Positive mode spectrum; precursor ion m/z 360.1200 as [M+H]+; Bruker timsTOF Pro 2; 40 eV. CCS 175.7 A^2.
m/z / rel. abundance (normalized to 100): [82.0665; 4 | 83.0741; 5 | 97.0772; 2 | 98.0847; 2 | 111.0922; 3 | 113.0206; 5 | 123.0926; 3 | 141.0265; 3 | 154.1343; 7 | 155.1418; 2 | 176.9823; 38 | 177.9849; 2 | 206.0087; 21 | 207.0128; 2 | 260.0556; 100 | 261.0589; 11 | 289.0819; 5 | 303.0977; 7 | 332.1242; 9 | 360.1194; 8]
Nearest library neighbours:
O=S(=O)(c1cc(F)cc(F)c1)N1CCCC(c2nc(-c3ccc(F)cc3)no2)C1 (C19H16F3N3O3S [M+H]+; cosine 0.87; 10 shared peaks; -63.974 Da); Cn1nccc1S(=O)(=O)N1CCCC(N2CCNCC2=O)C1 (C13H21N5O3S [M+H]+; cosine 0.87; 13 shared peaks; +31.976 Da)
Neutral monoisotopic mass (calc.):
359.1115
Candidate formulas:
C18H13N7O2 (-1.0 ppm), C15H19F2N3O3S (+3.4 ppm), C14H27ClFNO2S2 (-7.9 ppm); 88 CHNOPSFCl formulas within 10 ppm
Which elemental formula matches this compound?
C15H19F2N3O3S
Elucidated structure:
O=C1CNCCN1C1CCCN(S(=O)(=O)c2cc(F)ccc2F)C1
